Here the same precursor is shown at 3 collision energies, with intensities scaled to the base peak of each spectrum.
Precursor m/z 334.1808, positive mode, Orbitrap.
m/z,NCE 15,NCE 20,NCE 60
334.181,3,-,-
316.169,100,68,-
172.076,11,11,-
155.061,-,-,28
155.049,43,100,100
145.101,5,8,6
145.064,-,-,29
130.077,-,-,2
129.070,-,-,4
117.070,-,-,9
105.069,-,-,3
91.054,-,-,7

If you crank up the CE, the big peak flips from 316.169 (C22H22NO+) to 155.049 (C11H7O+).
Adduct	[M+H]+
Fragments	316.169 C22H22NO+, 172.076 C11H10NO+, 155.049 C11H7O+, 145.064 C10H9O+
Formula	C22H23NO2
Smiles	c1cccc(CCC(C)(O)CNC(=O)c2cccc3ccccc23)c1
